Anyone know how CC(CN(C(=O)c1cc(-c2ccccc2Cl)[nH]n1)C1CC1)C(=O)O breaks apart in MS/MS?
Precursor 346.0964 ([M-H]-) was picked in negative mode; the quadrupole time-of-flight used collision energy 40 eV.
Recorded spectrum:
m/z:65.0149; I:4 / m/z:135.9958; I:12 / m/z:141.0452; I:15 / m/z:177.0225; I:100 / m/z:260.0591; I:73
